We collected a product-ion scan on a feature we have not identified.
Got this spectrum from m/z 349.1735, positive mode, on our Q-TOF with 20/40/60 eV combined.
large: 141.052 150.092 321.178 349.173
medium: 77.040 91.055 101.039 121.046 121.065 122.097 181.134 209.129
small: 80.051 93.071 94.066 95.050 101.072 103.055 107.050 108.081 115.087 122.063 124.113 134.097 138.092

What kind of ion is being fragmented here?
[M+H]+
State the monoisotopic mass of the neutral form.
348.1649
What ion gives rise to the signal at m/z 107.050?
C7H7O+
Name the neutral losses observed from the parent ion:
CO (carbon monoxide) to 321.178
Chemical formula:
C19H22F2N2O2
Ring/double-bond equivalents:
9
Annotated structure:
CC(c1ccc(F)c(F)c1)N(C)C(=O)CN1CCCc2occc2C1
Which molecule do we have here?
N-[1-(3,4-difluorophenyl)ethyl]-2-{4H,5H,6H,7H,8H-furo[3,2-c]azepin-5-yl}-N-methylacetamide
